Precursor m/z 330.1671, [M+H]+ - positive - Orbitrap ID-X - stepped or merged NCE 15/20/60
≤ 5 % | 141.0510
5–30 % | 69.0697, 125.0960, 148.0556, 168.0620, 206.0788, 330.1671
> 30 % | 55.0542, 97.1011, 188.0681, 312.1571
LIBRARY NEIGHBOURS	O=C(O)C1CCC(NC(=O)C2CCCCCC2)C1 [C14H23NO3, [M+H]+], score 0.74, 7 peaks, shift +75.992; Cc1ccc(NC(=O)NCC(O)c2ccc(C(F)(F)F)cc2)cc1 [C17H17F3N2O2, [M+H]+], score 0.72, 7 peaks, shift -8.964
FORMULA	C17H22F3NO2
FRAGMENTS	312.1571 C17H21F3NO+; 188.0681 C9H9F3N+; 125.0960 C8H13O+; 97.1011 C7H13+; 55.0542 C4H7+
NEUTRAL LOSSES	H2O (water) to 312.1571
SMILES	O=C(CC1CCCCC1)NCC(O)c1ccc(C(F)(F)F)cc1
